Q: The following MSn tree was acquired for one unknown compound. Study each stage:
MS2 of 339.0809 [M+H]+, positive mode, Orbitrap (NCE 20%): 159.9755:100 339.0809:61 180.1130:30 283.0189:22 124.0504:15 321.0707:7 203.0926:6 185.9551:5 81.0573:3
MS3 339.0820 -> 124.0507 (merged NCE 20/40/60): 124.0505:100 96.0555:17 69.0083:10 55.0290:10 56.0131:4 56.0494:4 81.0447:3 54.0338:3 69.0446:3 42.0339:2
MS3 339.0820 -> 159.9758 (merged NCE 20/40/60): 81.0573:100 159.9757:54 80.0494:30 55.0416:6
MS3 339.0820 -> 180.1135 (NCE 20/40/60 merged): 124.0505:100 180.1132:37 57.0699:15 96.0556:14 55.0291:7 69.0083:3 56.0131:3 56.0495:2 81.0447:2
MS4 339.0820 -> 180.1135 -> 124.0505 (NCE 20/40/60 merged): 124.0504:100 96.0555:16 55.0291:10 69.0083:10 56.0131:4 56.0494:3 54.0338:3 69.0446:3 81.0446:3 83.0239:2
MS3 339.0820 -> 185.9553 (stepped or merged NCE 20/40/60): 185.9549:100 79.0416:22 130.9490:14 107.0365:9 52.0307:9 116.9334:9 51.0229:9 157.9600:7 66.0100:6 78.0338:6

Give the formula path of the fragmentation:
C14H20BrN4O+ -(C9H14BrN)-> C5H6N3O+
C14H20BrN4O+ -(C9H13N3O)-> C5H7BrN+
C14H20BrN4O+ -(C5H6BrN)-> C9H14N3O+ -(C4H8)-> C5H6N3O+
C14H20BrN4O+ -(C8H15N3)-> C6H5BrNO+
FORMULA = C14H19BrN4O
SMILES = CC(CC)n1nc(NC(=O)c2cc(Br)cn2C)cc1C
